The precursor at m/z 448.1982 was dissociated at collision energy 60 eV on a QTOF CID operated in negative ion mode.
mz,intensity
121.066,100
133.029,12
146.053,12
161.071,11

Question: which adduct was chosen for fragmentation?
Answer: [M+HCOO]-
Question: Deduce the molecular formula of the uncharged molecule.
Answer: C23H25N5O2
Question: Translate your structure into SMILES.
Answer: n1(CC(O)COc2cc(C)ccc2C)cnc2c(NCc3ccccc3)ncnc21
